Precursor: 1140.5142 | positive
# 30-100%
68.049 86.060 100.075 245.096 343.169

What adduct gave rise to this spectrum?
[M+H]+
Provide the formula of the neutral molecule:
C58H73N7O17
What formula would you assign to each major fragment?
343.169 C24H23O2+
Which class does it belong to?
Carboxylic acids and derivatives / Amino acids, peptides, and analogues
Substructure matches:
amide, lactam, phenol, alcohol, benzene ring, pyrrolidine
Structure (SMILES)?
CCCCCOc1ccc(-c2ccc(-c3ccc(C(=O)NC4CC(O)C(O)NC(=O)C5C(O)C(C)CN5C(=O)C(C(C)O)NC(=O)C(C(O)C(O)c5ccc(O)cc5)NC(=O)C5CC(O)CN5C(=O)C(C(C)O)NC4=O)cc3)cc2)cc1
Common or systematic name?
Anidulafungin
MS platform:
Orbitrap ID-X
CE:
NCE 60
